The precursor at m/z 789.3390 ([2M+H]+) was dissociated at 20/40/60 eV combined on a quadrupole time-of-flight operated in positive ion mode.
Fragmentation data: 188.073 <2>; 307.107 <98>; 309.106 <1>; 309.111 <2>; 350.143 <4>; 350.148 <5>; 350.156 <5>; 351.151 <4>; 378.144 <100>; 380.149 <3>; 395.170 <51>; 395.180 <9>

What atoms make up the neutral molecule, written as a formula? C21H22N4O4. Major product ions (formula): 378.144 C21H20N3O4+, 350.148 C20H20N3O3+, 307.107 C18H15N2O3+. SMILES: CC(=O)N1CCc2cc(C(=O)Nc3cccc(C(=O)N(C)CC(N)=O)c3)ccc21. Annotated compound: 1-acetyl-N-{3-[(carbamoylmethyl)(methyl)carbamoyl]phenyl}-2,3-dihydro-1H-indole-5-carboxamide.
